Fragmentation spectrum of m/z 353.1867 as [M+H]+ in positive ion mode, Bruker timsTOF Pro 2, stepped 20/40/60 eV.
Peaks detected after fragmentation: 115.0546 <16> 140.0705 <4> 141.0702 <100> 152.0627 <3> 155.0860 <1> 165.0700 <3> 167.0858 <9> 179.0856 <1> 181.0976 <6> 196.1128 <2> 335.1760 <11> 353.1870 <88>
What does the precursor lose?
H2O (water) to 335.1760
Best-fit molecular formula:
C21H24N2O3
Annotated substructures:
alcohol; methoxy; tertiary amine; benzene ring
Putative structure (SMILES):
C1C(c2cc(COC)on2)CN1CC(O)Cc1ccc2ccccc2c1
